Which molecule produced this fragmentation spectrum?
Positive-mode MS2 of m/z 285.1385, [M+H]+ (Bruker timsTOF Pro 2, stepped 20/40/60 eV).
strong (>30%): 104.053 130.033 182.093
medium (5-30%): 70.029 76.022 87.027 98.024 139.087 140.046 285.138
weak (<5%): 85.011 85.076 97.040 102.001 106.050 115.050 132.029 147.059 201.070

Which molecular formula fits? C12H20N4O2S
Q: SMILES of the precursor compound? CC(C)c1noc(CCNC(=O)N2CCSCC2)n1
